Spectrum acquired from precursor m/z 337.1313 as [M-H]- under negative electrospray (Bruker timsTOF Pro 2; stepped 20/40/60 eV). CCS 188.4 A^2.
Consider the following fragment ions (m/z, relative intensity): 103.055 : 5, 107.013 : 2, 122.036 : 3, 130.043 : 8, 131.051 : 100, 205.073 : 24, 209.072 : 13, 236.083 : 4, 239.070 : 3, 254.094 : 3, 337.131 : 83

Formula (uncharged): C18H18N4O3. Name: N-{1-[(cyclopropylcarbamoyl)methyl]-1H-pyrazol-4-yl}-2H-chromene-3-carboxamide. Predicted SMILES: O=C(Cn1cc(NC(=O)C2=Cc3ccccc3OC2)cn1)NC1CC1.
